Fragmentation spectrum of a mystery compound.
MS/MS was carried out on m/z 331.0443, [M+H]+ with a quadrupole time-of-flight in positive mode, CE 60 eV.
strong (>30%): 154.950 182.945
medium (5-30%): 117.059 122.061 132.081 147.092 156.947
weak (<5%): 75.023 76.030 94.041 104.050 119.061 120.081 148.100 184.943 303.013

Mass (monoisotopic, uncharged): 330.0368
Assigned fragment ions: 182.945 C7H4BrO+; 154.950 C6H4Br+; 147.092 C9H11N2+; 132.081 C9H10N+; 122.061 C7H8NO+
What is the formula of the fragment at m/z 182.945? C7H4BrO+
Which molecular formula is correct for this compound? C16H15BrN2O
Hydrogen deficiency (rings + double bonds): 10
Which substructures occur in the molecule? amide, aniline nitrogen, benzene ring, aryl bromide
Structure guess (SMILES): O=C(Nc1ccc2c(c1)CCCN2)c1ccccc1Br
